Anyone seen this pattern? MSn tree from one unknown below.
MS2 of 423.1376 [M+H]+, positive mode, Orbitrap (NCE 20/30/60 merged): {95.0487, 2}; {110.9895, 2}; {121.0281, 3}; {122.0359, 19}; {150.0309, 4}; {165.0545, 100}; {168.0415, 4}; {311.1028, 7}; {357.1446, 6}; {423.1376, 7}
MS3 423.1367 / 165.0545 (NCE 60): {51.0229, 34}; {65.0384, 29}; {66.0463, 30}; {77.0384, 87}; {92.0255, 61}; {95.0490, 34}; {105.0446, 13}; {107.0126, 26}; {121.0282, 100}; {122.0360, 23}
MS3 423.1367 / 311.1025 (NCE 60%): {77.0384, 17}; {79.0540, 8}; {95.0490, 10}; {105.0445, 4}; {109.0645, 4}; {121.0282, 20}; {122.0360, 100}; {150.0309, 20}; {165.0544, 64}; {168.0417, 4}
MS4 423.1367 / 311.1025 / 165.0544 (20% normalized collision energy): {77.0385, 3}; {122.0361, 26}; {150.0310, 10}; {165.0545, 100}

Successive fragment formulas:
C23H23N2O4S+, minus C14H14N2OS gives C9H9O3+
C23H23N2O4S+, minus C6H8S gives C17H15N2O4+, minus C8H6N2O gives C9H9O3+
From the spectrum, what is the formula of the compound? C23H22N2O4S
Structure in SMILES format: COc1cccc(C(=O)Nc2ccc3c(c2)N(C(=O)c2cccs2)CCC3)c1OC
